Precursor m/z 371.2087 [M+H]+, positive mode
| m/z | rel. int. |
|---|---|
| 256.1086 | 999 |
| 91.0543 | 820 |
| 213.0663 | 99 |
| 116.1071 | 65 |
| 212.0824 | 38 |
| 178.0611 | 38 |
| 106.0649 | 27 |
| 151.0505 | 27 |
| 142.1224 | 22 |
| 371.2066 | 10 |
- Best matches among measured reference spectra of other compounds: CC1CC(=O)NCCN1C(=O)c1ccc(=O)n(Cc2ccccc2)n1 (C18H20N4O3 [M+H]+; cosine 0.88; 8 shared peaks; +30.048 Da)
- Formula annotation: C20H26N4O3
- What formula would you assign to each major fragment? 256.1086 C14H14N3O2+, 213.0663 C12H9N2O2+, 212.0824 C12H10N3O+, 116.1071 C6H14NO+, 91.0543 C7H7+
- Diagnostic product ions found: 91.0543 = benzyl/tropylium
- Give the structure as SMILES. CC1(C)CN(CCNC(=O)c2ccc(=O)n(Cc3ccccc3)n2)CCO1
- What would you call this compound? 1-benzyl-N-[2-(2,2-dimethylmorpholin-4-yl)ethyl]-6-oxo-1,6-dihydropyridazine-3-carboxamide
- MS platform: Bruker timsTOF Pro 2
- Collision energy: 40 eV
- CCS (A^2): 195.6
